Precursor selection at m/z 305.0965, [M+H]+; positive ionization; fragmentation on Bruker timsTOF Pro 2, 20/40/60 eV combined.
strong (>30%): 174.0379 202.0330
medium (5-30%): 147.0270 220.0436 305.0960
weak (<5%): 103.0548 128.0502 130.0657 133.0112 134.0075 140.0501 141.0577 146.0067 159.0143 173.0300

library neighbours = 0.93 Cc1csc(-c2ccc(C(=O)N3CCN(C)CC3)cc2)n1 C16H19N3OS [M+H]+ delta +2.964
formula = C15H16N2O3S
fragments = 202.0330 C11H8NOS+; 174.0379 C10H8NS+; 173.0300 C10H7NS+; 159.0143 C9H5NS+
smiles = Cc1csc(-c2cccc(C(=O)NCCCC(=O)O)c2)n1
